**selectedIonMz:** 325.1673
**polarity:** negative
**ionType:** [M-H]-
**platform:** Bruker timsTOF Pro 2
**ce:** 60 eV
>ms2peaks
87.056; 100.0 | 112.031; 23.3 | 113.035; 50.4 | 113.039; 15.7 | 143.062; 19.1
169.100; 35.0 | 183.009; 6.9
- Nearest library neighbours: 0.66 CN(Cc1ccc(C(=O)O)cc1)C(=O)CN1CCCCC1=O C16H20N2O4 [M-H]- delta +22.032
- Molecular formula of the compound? C18H22N4O2
- For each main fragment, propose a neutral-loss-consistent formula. 169.100 C8H13N2O2-, 143.062 C9H7N2-, 113.035 C4H5N2O2-, 87.056 C3H7N2O-
- Known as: N-methyl-2-(2-oxopiperidin-1-yl)-N-[(5-phenyl-1H-pyrazol-3-yl)methyl]acetamide
- Assigned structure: CN(Cc1cc(-c2ccccc2)[nH]n1)C(=O)CN1CCCCC1=O
